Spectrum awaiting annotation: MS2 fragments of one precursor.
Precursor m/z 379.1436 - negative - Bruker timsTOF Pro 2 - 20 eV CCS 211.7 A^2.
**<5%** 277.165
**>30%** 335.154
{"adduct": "[M-H]-", "neutral_mass": "380.1518", "precursor_ion": "C17H23N4O4S-", "fragments": "335.154 C16H23N4O2S-", "neutral_losses": "CO2 (carbon dioxide) to 335.154", "formula": "C17H24N4O4S", "rdbe": "8", "groups": "carboxylic acid, amide, urea, piperidine, pyrrolidine, thiazole", "smiles": "CC(NC(=O)C1CCCN(C(=O)N2CCCC2)C1)c1ncc(C(=O)O)s1"}
